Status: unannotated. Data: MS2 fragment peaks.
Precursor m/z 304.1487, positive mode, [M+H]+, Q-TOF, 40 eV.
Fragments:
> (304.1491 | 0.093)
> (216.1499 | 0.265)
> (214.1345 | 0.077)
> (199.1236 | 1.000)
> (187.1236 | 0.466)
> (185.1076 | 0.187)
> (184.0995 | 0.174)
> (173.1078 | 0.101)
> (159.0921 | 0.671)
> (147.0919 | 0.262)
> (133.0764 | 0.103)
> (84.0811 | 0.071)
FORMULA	C16H21N3OS
SMILES	CSCC(=O)N1CCCC(c2nc3cc(C)ccc3[nH]2)C1
